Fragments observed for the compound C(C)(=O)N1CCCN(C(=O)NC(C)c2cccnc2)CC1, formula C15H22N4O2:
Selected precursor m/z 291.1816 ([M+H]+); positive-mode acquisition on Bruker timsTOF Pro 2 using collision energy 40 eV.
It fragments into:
#Product m/z | norm. int.
77.0390 | 3
78.0345 | 6
79.0548 | 4
84.0813 | 14
85.0761 | 3
99.0557 | 4
99.0921 | 4
100.0763 | 29
101.1077 | 36
106.0658 | 100
126.0918 | 8
127.0873 | 96
134.0483 | 3
143.1186 | 12
149.0716 | 33
169.0978 | 8
